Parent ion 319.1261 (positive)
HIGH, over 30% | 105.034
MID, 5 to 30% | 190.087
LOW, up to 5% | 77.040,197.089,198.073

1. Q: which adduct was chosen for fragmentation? [M+H]+
2. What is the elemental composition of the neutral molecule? C17H16F2N2O2
3. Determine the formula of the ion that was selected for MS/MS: C17H17F2N2O2+
4. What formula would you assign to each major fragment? 198.073 C10H10F2NO+, 197.089 C10H11F2N2+, 190.087 C11H12NO2+
5. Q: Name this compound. N-(2,6-difluorophenyl)-4-(phenylformamido)butanamide
6. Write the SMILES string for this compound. O=C(CCCNC(=O)c1ccccc1)Nc1c(F)cccc1F
7. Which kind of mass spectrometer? Bruker timsTOF Pro 2
8. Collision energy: 20 eV
9. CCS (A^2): 173.7
